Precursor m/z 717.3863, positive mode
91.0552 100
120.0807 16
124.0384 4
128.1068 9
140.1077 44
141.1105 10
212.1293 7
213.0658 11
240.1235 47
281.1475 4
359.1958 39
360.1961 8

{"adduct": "[2M+H]+", "formula": "C20H26N2O4", "diagnostic_ions": "91.0552 = benzyl/tropylium", "smiles": "O=C(O)CCC1CCCN(C(=O)C2CC(=O)N(Cc3ccccc3)C2)C1", "instrument": "Bruker timsTOF Pro 2", "collision_energy": "60 eV", "ccs": "257.1"}
